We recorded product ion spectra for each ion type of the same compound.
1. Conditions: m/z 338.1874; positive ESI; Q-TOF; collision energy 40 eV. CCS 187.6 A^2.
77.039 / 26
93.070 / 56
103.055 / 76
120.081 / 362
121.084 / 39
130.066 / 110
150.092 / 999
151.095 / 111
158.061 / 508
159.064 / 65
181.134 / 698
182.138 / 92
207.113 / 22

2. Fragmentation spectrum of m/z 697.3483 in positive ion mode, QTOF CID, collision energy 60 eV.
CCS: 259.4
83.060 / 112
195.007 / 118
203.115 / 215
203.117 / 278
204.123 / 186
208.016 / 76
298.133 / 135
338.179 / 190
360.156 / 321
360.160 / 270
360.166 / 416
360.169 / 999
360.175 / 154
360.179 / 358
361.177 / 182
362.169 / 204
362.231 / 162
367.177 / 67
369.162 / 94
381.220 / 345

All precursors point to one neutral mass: 337.1801 from 338.1874 as [M+H]+, 337.1795 from 697.3483 as [2M+Na]+.
1. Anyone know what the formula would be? C20H23N3O2
2. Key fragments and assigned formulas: from the [2M+Na]+ precursor, 360.169 C20H23N3NaO2+; 203.117 C12H15N2O+
3. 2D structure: COc1c(C)cnc(CN(C)C(=O)c2cc3ccc(C)cc3[nH]2)c1C
4. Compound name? N-[(4-methoxy-3,5-dimethylpyridin-2-yl)methyl]-N,6-dimethyl-1H-indole-2-carboxamide
